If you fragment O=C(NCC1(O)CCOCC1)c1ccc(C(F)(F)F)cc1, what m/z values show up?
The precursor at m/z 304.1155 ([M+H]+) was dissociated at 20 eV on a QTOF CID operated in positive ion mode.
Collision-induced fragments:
97.065 100 [C6H9O+] / 99.103 5 / 173.017 8 / 173.022 33 [C8H4F3O+] / 190.066 5 / 256.097 61 [C13H13F3NO+] / 268.086 5 / 286.106 80 [C14H15F3NO2+]
Collision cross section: 168.6
